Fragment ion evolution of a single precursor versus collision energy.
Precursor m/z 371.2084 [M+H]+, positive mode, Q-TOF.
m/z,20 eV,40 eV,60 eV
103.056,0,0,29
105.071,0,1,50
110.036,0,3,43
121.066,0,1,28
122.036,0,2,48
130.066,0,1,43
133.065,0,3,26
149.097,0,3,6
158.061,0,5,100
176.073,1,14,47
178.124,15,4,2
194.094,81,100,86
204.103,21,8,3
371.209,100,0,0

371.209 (C20H27N4O3+) rules the low-energy spectrum, and 158.061 (C10H8NO+) rules the high-energy one.
Question: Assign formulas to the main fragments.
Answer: 204.103 C12H14NO2+, 194.094 C9H12N3O2+, 178.124 C11H16NO+, 176.073 C10H10NO2+, 158.061 C10H8NO+, 133.065 C9H9O+, 130.066 C9H8N+, 122.036 C5H4N3O+
Question: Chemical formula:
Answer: C20H26N4O3
Question: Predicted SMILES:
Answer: CCOc1ccc2c(c1)CN(C(=O)Nc1ccnn1CC1CCOC1)CC2
Question: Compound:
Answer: 7-ethoxy-N-{1-[(oxolan-3-yl)methyl]-1H-pyrazol-5-yl}-1,2,3,4-tetrahydroisoquinoline-2-carboxamide
